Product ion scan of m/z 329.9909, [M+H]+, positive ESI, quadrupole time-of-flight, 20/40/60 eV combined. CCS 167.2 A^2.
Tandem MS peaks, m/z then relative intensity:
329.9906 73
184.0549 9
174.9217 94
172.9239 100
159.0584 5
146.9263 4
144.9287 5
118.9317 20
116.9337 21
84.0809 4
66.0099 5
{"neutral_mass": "328.9834", "precursor_ion": "C11H13BrN3O2S+", "fragments": "184.0549 C7H10N3OS+, 172.9239 C5H2BrO2+, 144.9287 C4H2BrO+, 116.9337 C3H2Br+", "formula": "C11H12BrN3O2S", "rdbe": "7", "groups": "amide, furan, aryl bromide", "smiles": "s1c(CCCC)nnc1NC(=O)c1ccc(Br)o1"}
